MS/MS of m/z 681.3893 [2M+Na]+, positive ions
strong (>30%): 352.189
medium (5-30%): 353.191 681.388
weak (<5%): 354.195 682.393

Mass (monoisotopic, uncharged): 329.1991. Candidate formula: C20H27NO3. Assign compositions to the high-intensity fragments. 352.189 C20H27NNaO3+. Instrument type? Bruker timsTOF Pro 2. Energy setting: 20 eV. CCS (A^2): 275.4.
